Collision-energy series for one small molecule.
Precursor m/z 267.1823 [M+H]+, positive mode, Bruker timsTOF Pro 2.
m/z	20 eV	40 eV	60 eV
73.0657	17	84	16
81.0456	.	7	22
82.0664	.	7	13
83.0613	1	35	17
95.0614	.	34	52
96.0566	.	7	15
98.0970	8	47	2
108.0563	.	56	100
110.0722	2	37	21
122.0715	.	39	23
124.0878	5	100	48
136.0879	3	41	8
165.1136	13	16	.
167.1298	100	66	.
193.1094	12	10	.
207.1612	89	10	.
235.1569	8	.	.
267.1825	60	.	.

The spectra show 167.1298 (C8H15N4+) as the strongest signal at low energy, with 108.0563 (C5H6N3+) taking its place at high energy.
- Formula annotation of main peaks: 207.1612 C11H19N4+; 193.1094 C9H13N4O+; 167.1298 C8H15N4+; 165.1136 C8H13N4+; 136.0879 C7H10N3+; 124.0878 C6H10N3+; 122.0715 C6H8N3+; 110.0722 C5H8N3+
- What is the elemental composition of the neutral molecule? C13H22N4O2
- Structure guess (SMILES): CCC(OC)C(=O)N1CCN(c2cnn(C)c2)CC1
